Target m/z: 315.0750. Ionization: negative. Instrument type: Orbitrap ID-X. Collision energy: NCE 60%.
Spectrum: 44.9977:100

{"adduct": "[M+HCOO]-", "formula": "C12H15ClN2O3", "smiles": "CC(C)(C)NC(=O)Nc1ccc(Cl)c(C(=O)O)c1"}
